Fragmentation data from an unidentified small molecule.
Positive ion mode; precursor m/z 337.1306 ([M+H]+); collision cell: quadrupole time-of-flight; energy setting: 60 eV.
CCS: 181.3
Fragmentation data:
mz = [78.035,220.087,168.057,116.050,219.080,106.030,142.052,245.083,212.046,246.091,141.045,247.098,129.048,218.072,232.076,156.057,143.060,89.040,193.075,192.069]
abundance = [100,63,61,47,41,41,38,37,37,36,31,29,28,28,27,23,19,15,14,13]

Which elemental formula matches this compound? C18H16N4O3
Give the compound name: ethyl 1-[2-(pyridine-4-amido)phenyl]-1H-pyrazole-3-carboxylate
SMILES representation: CCOC(=O)c1ccn(-c2ccccc2NC(=O)c2ccncc2)n1
